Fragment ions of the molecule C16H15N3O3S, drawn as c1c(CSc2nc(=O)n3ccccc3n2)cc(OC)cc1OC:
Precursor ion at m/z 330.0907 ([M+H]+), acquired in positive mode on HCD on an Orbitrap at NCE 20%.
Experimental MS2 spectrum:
m [5-30%]: [330.090 [C16H16N3O3S+] 287.085 236.038]
s [above 30% of base peak]: [151.075 [C9H11O2+]]
